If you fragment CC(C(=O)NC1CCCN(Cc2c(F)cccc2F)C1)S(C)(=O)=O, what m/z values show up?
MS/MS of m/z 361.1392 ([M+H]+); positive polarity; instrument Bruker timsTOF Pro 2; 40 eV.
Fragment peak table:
strong (>30%): 127.036 209.102 210.109
medium (5-30%): 139.100 194.078 208.094
weak (<5%): 82.066 84.082 122.053 156.062 170.079 196.094 282.153 361.140
CCS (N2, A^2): 179.3
